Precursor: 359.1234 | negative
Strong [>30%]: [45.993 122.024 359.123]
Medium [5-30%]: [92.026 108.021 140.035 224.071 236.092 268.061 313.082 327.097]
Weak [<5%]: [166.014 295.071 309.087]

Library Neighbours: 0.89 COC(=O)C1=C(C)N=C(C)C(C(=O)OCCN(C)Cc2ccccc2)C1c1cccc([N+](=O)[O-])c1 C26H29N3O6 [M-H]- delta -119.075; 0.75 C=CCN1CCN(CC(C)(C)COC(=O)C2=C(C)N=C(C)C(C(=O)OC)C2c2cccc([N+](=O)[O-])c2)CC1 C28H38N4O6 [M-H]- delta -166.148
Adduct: [M-H]-
Candidate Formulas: C11H25FN4O4S2 (+1.5 ppm), C14H21F5N2OS (+3.3 ppm), C12H18F2N8OS (+4.0 ppm), C18H20N2O6 (-4.1 ppm); 46 CHNOPSFCl formulas within 5 ppm
Formula: C18H20N2O6
Fragments: 236.092 C12H14NO4-, 224.071 C14H10NO2-, 122.024 C6H4NO2-, 92.026 C6H4O-, 45.993 NO2-
Instrument: Orbitrap ID-X
Collision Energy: stepped or merged NCE 20/30/60
